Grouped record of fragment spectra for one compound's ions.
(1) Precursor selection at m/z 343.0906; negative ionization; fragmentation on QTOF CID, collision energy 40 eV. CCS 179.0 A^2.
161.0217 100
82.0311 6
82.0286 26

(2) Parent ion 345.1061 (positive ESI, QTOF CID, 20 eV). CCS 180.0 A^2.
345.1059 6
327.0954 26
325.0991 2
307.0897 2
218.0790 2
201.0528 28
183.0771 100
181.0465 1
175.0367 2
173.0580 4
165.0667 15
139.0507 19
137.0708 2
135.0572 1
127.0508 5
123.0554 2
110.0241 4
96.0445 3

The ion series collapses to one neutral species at 344.0979 from 343.0906 as [M-H]-, 344.0988 from 345.1061 as [M+H]+.
{"formula": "C15H15F3N2O4", "fragments": "from the [M-H]- precursor, 161.0217 C7H4F3O-; 82.0286 C4H4NO-", "smiles": "o1nc(C(=O)NCC(O)COc2ccc(C(F)(F)F)cc2)cc1C"}
